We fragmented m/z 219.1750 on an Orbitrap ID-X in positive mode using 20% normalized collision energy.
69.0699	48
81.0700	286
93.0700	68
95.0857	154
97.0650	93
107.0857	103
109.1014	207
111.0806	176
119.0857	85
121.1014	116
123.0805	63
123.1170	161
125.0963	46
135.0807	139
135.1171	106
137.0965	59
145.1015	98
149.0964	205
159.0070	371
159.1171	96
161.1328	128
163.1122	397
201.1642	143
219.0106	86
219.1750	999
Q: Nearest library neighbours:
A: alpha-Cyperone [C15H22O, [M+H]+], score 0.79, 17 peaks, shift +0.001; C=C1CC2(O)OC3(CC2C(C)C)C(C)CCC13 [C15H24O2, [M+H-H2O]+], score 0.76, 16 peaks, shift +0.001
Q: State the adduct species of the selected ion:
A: [M+H]+
Q: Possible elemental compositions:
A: C12H23FO2 (-2.2 ppm), C15H22O (+3.0 ppm)
Q: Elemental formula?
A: C15H22O
Q: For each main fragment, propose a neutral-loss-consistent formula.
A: 163.1122 C11H15O+; 149.0964 C10H13O+; 111.0806 C7H11O+; 109.1014 C8H13+; 81.0700 C6H9+
Q: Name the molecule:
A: Nootkatone
Q: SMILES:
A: C12(C)CC(C(=C)C)CCC1=CC(=O)CC2C
Q: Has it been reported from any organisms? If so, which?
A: Cyperus rotundus, Citrus maxima and others
